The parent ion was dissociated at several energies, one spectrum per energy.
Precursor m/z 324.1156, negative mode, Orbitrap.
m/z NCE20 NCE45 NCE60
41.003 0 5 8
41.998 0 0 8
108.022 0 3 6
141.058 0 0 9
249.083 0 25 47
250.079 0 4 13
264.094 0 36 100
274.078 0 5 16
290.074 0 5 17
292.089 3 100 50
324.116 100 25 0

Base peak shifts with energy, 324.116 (C18H15FN3O2-) first, then 264.094 (C16H11FN3-) at the top of the ramp.
Question: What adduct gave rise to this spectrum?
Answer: [M-H]-
Question: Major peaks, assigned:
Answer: 292.089 C17H11FN3O-; 290.074 C17H9FN3O-; 274.078 C17H9FN3-; 264.094 C16H11FN3-; 250.079 C15H9FN3-; 249.083 C16H10FN2-
Question: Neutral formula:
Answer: C18H16FN3O2
Question: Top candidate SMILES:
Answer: COC(=O)c1cnc2nc(C)ccc2c1Nc1cc(F)ccc1C
